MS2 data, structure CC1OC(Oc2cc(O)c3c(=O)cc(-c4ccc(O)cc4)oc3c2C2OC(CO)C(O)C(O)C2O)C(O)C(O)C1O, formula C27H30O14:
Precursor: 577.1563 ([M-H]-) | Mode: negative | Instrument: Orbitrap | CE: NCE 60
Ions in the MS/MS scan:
117.0344  67 / 268.0363  75 / 269.0442  170 / 281.0439  160 / 282.0519  470 / 283.0598  561 / 293.0442  125 / 295.0229  87 / 297.0387  999 / 311.0543  518 / 323.0543  93 / 341.0642  72
